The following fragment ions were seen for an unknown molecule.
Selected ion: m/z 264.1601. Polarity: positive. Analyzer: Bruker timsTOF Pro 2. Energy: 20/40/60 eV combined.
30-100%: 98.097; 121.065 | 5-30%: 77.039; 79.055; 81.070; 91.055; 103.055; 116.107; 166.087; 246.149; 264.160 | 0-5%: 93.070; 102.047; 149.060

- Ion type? [M+H]+
- Monoisotopic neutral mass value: 263.1521
- Precursor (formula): C15H22NO3+
- Label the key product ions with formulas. 246.149 C15H20NO2+; 121.065 C8H9O+; 116.107 C6H14NO+; 103.055 C8H7+; 98.097 C6H12N+; 91.055 C7H7+; 81.070 C6H9+; 77.039 C6H5+
- Assign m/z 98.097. C6H12N+
- Name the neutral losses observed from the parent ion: H2O (water) to 246.149
- Is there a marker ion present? 91.055 = benzyl/tropylium; 77.039 = phenyl
- Which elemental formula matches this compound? C15H21NO3
- What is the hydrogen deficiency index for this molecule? 6
- Contained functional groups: amide, phenol, alcohol, benzene ring
- Structural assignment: Cc1ccc(CC(=O)NC2CCCCC2O)cc1O
